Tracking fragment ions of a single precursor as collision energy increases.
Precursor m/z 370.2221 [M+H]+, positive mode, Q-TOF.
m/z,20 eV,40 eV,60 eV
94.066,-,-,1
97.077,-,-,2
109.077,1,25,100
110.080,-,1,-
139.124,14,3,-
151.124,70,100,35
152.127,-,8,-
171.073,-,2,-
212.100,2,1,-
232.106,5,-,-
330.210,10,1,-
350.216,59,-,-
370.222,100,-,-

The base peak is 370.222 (C18H27F3N5+) when the collision energy is low and 109.077 (C6H9N2+) when it is high.
Major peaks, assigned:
350.216 C18H26F2N5+; 151.124 C9H15N2+; 139.124 C8H15N2+; 109.077 C6H9N2+
Elemental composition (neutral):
C18H26F3N5
Structure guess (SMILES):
CCCn1nc(C)c(CNCC2CCc3nc(C(F)(F)F)cn3C2)c1C
